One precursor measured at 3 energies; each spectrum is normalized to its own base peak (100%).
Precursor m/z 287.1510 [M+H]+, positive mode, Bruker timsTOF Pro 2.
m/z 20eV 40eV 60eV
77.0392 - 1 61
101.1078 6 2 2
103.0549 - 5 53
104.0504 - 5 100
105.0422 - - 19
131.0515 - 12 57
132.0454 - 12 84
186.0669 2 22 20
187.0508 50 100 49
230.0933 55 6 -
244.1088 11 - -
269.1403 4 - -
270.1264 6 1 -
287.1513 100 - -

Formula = C15H18N4O2
Smiles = CC1CN(C(=O)c2cc(-c3ccccc3O)[nH]n2)CCN1
